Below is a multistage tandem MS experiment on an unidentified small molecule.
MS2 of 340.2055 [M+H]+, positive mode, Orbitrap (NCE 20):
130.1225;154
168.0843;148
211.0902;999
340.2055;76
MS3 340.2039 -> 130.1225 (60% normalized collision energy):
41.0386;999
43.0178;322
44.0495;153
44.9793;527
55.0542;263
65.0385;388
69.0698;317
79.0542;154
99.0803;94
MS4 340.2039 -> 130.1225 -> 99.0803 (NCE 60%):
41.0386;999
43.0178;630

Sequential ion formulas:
C17H30N3O2S+ -(C10H14N2OS)-> C7H16NO+ -(CH5N)-> C6H11O+
1. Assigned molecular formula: C17H29N3O2S
2. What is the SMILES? CC(NC(=O)N(C)CC1CCOCC1)c1nc(C(C)(C)C)cs1
